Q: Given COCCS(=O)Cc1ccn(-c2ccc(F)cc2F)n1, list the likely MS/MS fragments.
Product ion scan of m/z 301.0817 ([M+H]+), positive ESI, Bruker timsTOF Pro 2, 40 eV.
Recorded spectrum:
INTENSE (>30%): [193.0576 [C10H7F2N2+]]
MODERATE (5-30%): [140.0312, 146.0406 [C9H5FN+], 153.0390, 164.0313 [C9H4F2N+], 166.0467, 173.0514 [C10H6FN2+]]
FAINT (<5%): [126.0318, 152.0308]
